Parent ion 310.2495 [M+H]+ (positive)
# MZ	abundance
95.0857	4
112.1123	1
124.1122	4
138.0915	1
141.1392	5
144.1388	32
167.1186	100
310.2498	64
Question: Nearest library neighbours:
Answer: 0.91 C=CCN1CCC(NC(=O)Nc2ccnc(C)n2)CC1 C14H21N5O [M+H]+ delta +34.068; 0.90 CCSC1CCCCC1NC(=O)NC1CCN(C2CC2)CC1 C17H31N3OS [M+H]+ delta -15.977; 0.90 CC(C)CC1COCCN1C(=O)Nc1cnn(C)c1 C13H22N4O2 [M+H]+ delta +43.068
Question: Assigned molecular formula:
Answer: C17H31N3O2
Question: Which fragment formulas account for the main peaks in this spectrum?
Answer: 167.1186 C9H15N2O+; 144.1388 C8H18NO+; 141.1392 C8H17N2+; 124.1122 C8H14N+; 95.0857 C7H11+
Question: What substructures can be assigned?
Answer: methoxy, tertiary amine, urea, piperidine
Question: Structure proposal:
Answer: C(CC1(CNC(=O)NC2CCN(C3CC3)CC2)CCC1)OC
Question: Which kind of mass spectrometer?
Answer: Bruker timsTOF Pro 2
Question: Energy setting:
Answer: 20 eV
Question: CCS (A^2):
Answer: 177.8
